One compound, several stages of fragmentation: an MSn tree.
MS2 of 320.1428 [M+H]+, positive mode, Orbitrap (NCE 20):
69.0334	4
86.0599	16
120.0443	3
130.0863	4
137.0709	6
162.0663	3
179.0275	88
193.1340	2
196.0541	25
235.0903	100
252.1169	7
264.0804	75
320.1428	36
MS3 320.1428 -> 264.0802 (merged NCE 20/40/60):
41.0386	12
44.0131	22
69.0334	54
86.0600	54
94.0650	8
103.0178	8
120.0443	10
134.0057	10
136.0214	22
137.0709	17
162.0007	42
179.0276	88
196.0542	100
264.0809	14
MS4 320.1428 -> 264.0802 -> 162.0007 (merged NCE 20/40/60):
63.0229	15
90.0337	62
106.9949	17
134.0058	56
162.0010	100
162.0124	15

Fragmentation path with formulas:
C16H22N3O2S+ -(C4H8)-> C12H14N3O2S+ -(C4H10N2O)-> C8H4NOS+
Write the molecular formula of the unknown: C16H21N3O2S. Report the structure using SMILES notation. CC(C)(C)NC(=O)c1ccc(NC(=S)NC(=O)C2CC2)cc1.
